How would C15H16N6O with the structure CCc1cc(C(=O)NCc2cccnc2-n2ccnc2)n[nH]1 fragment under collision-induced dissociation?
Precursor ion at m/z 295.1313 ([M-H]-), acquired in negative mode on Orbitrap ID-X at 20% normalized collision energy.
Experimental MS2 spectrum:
strong (>30%): 67.0296 227.0932 295.1307
medium (5-30%): 95.0610 108.0449 120.0561 144.0562 199.0619
weak (<5%): 150.0659 277.1207
